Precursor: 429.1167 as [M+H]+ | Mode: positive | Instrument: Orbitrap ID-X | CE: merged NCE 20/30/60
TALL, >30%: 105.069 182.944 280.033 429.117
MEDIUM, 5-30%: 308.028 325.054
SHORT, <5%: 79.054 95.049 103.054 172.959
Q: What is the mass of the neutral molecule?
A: 428.1099
Q: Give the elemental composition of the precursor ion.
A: C22H26BrN2O2+
Q: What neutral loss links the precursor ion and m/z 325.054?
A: C8H8
Q: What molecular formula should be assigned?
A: C22H25BrN2O2
Q: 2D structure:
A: Cc1ccc(CNC(=O)C2(C)CCCN(C(=O)c3cccc(Br)c3)C2)cc1
